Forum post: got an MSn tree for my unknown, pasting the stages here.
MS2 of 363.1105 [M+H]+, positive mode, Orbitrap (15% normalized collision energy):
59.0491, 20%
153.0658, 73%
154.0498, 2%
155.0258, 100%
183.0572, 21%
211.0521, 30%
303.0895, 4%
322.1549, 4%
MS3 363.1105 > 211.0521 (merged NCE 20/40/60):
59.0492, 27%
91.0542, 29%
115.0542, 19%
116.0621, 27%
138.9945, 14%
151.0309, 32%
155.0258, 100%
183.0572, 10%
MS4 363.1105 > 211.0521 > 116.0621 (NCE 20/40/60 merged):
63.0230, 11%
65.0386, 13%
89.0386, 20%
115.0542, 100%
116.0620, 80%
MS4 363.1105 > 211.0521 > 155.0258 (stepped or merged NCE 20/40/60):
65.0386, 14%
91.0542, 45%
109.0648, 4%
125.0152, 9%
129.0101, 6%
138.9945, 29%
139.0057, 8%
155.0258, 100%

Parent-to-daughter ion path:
C18H20ClN2O4+ -(C7H8N2O2)-> C11H12ClO2+ -(C2H4ClO2)-> C9H8+
C18H20ClN2O4+ -(C7H8N2O2)-> C11H12ClO2+ -(C3H4O)-> C8H8ClO+
{"formula": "C18H19ClN2O4", "smiles": "CCC(NC(=O)c1cc(C2CC2)on1)(C(=O)OC)c1ccc(Cl)cc1"}
